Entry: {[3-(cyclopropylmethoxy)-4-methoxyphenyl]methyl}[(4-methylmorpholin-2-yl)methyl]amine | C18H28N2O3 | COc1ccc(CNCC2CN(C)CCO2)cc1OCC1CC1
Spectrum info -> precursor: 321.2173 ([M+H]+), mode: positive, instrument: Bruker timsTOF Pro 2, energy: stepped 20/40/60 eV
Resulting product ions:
strong (>30%): 137.060 191.107
medium (5-30%): 94.041 122.037 321.216
weak (<5%): 91.055 190.125
